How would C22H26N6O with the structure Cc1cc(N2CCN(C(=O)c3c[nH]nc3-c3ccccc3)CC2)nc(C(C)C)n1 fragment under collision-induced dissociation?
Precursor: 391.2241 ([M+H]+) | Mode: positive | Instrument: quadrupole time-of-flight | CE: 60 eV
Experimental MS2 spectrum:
strong (>30%): 171.0558
medium (5-30%): 178.1343 144.0450 240.1142 116.0505 152.1193 221.1770 164.1190
Ion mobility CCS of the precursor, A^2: 194.5
